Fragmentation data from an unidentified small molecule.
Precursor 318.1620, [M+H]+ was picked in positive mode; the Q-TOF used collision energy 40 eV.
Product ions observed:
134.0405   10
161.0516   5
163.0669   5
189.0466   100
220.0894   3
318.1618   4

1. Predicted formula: C17H20FN3O2
2. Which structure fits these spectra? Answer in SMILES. CN(CC1CCOCC1)C(=O)c1cncn1-c1ccc(F)cc1
3. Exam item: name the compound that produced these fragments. 1-(4-fluorophenyl)-N-methyl-N-[(oxan-4-yl)methyl]-1H-imidazole-5-carboxamide
